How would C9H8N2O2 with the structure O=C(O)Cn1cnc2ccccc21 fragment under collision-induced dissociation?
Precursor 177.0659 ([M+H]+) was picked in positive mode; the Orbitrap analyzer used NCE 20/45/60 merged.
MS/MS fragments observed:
High, > 30 %: [131.0601; 177.0658]
Mid, 5–30 %: [104.0492; 118.0523; 132.0679]
Low, ≤ 5 %: [92.0492; 95.0489; 119.0601]
